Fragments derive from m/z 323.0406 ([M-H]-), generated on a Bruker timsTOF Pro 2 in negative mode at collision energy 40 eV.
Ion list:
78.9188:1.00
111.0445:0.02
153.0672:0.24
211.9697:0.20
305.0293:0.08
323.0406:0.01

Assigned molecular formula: C14H17BrN2O2. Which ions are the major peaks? 211.9697 C8H7BrNO-, 153.0672 C7H9N2O2-, 78.9188 Br-. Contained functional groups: amide; benzene ring; aryl bromide. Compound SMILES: Cc1cc(Br)cc(C(=O)NC2CCCC2C(N)=O)c1. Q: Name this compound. 3-bromo-N-(2-carbamoylcyclopentyl)-5-methylbenzamide.
